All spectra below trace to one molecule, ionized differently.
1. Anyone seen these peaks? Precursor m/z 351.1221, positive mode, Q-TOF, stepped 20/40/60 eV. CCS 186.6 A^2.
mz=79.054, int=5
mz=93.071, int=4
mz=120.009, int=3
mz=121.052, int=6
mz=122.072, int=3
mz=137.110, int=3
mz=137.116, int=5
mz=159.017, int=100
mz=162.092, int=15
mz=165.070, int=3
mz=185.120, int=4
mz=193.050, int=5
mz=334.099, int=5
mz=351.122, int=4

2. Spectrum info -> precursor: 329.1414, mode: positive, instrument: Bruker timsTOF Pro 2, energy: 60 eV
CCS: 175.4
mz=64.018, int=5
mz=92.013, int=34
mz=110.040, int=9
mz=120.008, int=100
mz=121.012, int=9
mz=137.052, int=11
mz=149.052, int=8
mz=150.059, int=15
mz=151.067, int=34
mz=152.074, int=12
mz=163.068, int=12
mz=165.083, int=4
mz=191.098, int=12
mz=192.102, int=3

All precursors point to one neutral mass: 328.1329 from 351.1221 as [M+Na]+; 328.1341 from 329.1414 as [M+H]+.
Q: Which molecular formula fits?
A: C17H17FN4O2
Q: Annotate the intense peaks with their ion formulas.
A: from the [M+Na]+ precursor, 159.017 C6H4N2NaO2+; 120.009 C6H2NO2+
Q: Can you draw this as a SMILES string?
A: NC(=O)c1ccc(C(=O)N2CCN(C3CC3)c3ccc(F)cc32)[nH]1
